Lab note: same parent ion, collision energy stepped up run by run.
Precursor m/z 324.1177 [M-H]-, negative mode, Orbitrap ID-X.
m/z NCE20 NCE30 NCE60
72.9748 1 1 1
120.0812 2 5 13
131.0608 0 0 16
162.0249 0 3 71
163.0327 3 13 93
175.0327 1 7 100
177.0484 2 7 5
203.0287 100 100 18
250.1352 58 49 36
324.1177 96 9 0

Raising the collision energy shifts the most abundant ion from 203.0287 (C10H7N2OS-) to 175.0327 (C9H7N2S-).
Q: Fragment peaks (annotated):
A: 203.0287 C10H7N2OS-; 175.0327 C9H7N2S-; 163.0327 C8H7N2S-; 162.0249 C8H6N2S-; 131.0608 C8H7N2-; 120.0812 C8H10N-
Q: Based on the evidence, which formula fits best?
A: C18H19N3OS
Q: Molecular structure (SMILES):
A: C(Sc1nc2ccc(C)cc2[nH]1)C(=O)Nc1ccc(C)c(C)c1
